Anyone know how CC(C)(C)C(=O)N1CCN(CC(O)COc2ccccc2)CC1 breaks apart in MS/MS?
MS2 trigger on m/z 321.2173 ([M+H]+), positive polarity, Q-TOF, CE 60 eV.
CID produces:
strong (>30%): 105.0702 99.0928 84.0684 83.0604 79.0543 77.0391 70.0656
medium (5-30%): 97.0760
